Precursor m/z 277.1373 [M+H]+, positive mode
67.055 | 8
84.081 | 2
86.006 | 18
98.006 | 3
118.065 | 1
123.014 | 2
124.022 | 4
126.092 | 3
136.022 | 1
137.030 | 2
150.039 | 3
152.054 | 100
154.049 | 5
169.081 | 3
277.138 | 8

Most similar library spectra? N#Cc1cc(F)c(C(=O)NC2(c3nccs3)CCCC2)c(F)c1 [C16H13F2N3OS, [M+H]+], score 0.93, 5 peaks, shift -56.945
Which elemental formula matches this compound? C15H20N2OS
Fragment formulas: 152.054 C8H10NS+; 124.022 C6H6NS+; 98.006 C4H4NS+; 86.006 C3H4NS+; 67.055 C5H7+
Structure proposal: O=C(CC1C=CCC1)NC1(c2nccs2)CCCC1
Instrument: Bruker timsTOF Pro 2
CE: stepped 20/40/60 eV
Collision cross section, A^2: 162.4
